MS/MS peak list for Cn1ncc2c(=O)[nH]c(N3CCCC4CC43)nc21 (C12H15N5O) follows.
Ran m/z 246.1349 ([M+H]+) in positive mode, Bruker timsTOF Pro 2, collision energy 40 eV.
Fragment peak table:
96.0815;0.04 <C6H10N+>
98.0968;0.05 <C6H12N+>
107.0246;0.07
107.0609;0.15
110.0969;0.04
121.0515;0.08 <C5H5N4+>
124.0512;0.50
148.0874;0.04
149.0465;1.00 <C6H5N4O+>
175.0982;0.06
178.0725;0.06 <C7H8N5O+>
202.0727;0.06 <C9H8N5O+>
203.1294;0.05
216.0889;0.11 <C10H10N5O+>
218.1041;0.89 <C10H12N5O+>
246.1357;0.19 <C12H16N5O+>
CCS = 156.4
